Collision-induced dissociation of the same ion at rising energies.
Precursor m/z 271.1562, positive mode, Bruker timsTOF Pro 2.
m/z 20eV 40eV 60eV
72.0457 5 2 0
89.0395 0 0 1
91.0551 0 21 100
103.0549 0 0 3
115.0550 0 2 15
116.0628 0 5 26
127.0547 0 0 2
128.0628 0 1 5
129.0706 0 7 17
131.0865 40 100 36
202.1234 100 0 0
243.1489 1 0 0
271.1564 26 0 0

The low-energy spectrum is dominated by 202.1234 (C13H16NO+), the high-energy spectrum by 91.0551 (C7H7+).
{"adduct": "[M+H]+", "formula": "C15H18N4O", "smiles": "O=C(CCn1ccnn1)NC1CCc2ccccc2C1"}
